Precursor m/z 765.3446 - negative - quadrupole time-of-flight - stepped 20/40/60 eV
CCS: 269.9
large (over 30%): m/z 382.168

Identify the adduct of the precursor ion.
[2M-H]-
exact_mass_neutral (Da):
383.1758
Anyone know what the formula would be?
C20H22FN5O2
Assign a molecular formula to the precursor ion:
C40H43F2N10O4-
Determine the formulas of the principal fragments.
382.168 C20H21FN5O2-
